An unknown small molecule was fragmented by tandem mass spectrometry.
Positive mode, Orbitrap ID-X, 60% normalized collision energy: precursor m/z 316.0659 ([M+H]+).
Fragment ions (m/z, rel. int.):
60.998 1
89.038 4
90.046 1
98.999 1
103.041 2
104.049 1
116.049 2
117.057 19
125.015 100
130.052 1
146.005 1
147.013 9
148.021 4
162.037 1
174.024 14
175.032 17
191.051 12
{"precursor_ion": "C16H15ClN3S+", "formula": "C16H14ClN3S", "rdbe": "11", "smiles": "c1cccc(CSc2nc(-c3ccccc3)cn2N)c1Cl"}
